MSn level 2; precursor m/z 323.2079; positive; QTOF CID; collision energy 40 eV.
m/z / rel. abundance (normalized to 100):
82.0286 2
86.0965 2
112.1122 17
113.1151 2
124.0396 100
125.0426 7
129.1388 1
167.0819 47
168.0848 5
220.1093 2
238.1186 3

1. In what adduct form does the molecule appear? [M+H]+
2. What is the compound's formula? C16H26N4O3
3. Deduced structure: Cc1nc(C(=O)NC(C)C(=O)NCCN2CCCCC2)c(C)o1
